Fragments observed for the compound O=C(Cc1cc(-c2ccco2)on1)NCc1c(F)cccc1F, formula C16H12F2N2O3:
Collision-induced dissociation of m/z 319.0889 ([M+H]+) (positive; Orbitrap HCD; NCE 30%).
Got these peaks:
{95.0122 4%; 127.0348 100%; 144.0614 7%; 166.0493 5%; 302.0623 6%}
